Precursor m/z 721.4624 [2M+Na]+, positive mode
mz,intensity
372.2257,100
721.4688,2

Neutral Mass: 349.2365
Formula: C19H31N3O3
Fragments: 372.2257 C19H31N3NaO3+
Instrument: Bruker timsTOF Pro 2
Collision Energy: 20/40/60 eV combined
Ccs: 286.7
